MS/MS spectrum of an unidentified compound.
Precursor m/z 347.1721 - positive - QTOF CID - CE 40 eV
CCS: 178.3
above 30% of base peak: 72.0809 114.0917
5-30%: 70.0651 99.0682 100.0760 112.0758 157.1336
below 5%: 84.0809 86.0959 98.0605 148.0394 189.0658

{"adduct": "[M+H]+", "formula": "C17H22N4O4", "smiles": "n1oc(CN(C)CCN2CCOCC2)nc1-c1ccc2c(c1)OCO2"}
